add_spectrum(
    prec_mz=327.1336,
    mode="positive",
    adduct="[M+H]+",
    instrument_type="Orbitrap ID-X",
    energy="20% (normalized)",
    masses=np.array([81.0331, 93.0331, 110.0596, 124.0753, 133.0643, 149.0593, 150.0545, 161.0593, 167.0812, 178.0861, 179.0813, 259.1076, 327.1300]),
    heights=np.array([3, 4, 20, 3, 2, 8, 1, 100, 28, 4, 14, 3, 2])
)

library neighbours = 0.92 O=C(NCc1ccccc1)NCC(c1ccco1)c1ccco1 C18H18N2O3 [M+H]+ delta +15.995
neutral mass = 326.1267
formula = C18H18N2O4
rdbe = 11
groups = methoxy, urea, benzene ring, furan
smiles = COc1cccc(NC(=O)NCC(c2ccco2)c2ccco2)c1
